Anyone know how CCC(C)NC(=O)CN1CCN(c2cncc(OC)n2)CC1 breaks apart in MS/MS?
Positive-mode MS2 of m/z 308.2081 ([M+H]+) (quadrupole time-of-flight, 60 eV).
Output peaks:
moderate (5-30%): [178.0980 135.0799 82.0655 150.0664 152.0823 191.0931]
major (>30%): [177.0778 108.0688 192.1013 163.0745 109.0403 137.0591 109.0656 164.0816 98.0841 107.0563]
